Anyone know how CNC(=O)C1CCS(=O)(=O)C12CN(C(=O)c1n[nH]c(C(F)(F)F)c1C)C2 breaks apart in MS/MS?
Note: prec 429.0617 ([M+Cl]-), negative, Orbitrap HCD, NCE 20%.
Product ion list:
DOMINANT, above 30% of base peak: 393.0845
INTERMEDIATE, 5-30%: 327.1068, 329.1225
